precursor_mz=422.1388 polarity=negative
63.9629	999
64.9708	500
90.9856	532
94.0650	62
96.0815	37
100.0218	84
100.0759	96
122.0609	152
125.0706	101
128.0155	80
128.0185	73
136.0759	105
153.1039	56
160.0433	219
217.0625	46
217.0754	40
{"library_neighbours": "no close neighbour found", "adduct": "[M+HCOO]-", "formula": "C18H23N3O4S", "smiles": "CNC(=O)C1CCS(=O)(=O)C12CN(C(=O)NC1Cc3ccccc3C1)C2", "name": "N2-(2,3-dihydro-1H-inden-2-yl)-N8-methyl-5,5-dioxo-5lambda6-thia-2-azaspiro[3.4]octane-2,8-dicarboxamide", "instrument": "Bruker timsTOF Pro 2", "collision_energy": "60 eV", "ccs": "197.6"}
